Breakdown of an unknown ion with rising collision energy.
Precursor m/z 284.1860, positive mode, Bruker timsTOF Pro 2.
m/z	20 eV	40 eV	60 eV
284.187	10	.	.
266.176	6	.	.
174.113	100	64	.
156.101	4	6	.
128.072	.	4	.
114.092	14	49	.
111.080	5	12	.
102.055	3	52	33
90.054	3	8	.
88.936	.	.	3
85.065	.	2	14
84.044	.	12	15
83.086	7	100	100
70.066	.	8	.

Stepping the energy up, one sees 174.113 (C8H16NO3+) lose its lead to 83.086 (C6H11+).
{"adduct": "[M+H]+", "fragments": "174.113 C8H16NO3+; 114.092 C6H12NO+; 111.080 C7H11O+; 102.055 C4H8NO2+; 85.065 C5H9O+; 84.044 C4H6NO+; 83.086 C6H11+", "formula": "C15H25NO4", "smiles": "O=C(O)CCN(C(=O)CC1CCCC1)C1CCOCC1"}
